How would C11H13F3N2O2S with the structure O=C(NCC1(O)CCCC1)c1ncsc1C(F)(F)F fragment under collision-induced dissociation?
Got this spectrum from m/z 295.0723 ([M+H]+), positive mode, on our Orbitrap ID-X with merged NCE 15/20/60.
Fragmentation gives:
277.0619:90 C11H12F3N2OS+, 208.9992:4 C6H4F3N2OS+, 197.9829:82, 196.9991:100 C5H4F3N2OS+, 176.9929:7 C5H3F2N2OS+,
154.9908:10, 151.9774:18 C4HF3NS+, 81.0698:99 C6H9+, 79.0541:45 C6H7+, 79.0211:4,
53.0386:9 C4H5+
